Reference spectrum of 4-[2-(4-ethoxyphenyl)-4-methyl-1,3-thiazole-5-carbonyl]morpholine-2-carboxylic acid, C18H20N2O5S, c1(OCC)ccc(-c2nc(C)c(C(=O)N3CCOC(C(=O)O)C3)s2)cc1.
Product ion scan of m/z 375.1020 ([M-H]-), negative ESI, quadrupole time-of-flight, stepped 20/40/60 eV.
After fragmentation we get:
MEDIUM (5–30 %) | 331.111 [C17H19N2O3S-]
LARGE (> 30 %) | 70.996 218.064 [C12H12NOS-] 375.102 [C18H19N2O5S-]
CCS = 203.8
